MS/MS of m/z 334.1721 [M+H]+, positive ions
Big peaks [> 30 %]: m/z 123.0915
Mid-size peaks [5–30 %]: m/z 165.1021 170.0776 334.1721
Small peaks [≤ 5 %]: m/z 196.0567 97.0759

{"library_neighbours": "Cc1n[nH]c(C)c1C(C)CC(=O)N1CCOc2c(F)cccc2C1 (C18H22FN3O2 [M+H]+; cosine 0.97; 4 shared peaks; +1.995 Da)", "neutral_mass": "333.1653", "formula": "C18H21F2N3O", "fragments": "170.0776 C9H10F2N+, 165.1021 C9H13N2O+, 123.0915 C7H11N2+", "smiles": "Cc1n[nH]c(C)c1C(C)CC(=O)N1CCc2c(F)ccc(F)c2C1", "instrument": "Orbitrap ID-X", "collision_energy": "NCE 30"}
